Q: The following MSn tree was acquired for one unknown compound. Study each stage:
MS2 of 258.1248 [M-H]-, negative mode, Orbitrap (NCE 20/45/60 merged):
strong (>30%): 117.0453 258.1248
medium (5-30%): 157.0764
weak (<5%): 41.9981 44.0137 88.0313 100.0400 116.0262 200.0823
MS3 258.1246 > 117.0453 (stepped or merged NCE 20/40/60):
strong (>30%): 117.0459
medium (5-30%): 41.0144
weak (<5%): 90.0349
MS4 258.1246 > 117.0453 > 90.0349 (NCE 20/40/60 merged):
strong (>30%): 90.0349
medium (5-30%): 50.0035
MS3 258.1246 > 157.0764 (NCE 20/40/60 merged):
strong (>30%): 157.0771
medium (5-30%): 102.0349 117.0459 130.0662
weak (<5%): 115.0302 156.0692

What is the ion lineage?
C14H16N3O2- -(C7H11NO2)-> C7H5N2- -(CHN)-> C6H4N-
FORMULA: C14H17N3O2
SMILES: CC1CN(C(=O)c2n[nH]c3ccccc23)CCCO1
